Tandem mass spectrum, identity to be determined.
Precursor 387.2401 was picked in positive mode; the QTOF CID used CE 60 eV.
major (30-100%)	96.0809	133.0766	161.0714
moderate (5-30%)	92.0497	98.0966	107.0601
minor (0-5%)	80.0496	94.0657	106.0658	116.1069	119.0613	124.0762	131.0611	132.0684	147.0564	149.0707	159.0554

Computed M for [M+H]+: 387.2401 - 1.0073 = 386.2328
The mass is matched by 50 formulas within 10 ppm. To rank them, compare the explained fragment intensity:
C21H30N4O3 +2.7 ppm, 100%
C15H31N8O2P +5.3 ppm, 100%
C26H30N2O -7.7 ppm, 100%
Same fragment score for C21H30N4O3 and C26H30N2O; reported formula C21H30N4O3 (error +2.7 ppm, RDBE 9).
Which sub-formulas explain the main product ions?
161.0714 C9H9N2O+, loss of C12H22N2O2
133.0766 C8H9N2+, loss of C13H22N2O3
98.0966 C6H12N+, loss of C15H19N3O3
96.0809 C6H10N+, loss of C15H21N3O3
92.0497 C6H6N+, loss of C15H25N3O3
Assign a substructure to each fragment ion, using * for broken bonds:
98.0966 *CCN1CCCC1
96.0809 *CCN1CCCC1
92.0497 *Nc1ccccc1*
The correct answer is 4-(2-{4-[2-(pyrrolidin-1-yl)ethoxy]piperidin-1-yl}acetyl)-1,2,3,4-tetrahydroquinoxalin-2-one, C21H30N4O3, SMILES O=C1CN(C(=O)CN2CCC(OCCN3CCCC3)CC2)c2ccccc2N1.
